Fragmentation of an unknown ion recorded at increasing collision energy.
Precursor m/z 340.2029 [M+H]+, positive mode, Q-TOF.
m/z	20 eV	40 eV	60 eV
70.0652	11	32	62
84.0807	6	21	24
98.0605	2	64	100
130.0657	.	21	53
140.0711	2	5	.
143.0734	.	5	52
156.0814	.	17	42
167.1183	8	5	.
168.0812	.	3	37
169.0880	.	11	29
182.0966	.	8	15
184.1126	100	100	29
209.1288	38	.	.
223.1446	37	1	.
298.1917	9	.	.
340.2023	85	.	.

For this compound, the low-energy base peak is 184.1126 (C13H14N+) and the high-energy base peak is 98.0605 (C5H8NO+).
FORMULA: C20H25N3O2
NAME: 1-{3-[2-(1H-indol-2-yl)piperidine-1-carbonyl]pyrrolidin-1-yl}ethan-1-one
SMILES: CC(=O)N1CCC(C(=O)N2CCCCC2c2cc3ccccc3[nH]2)C1
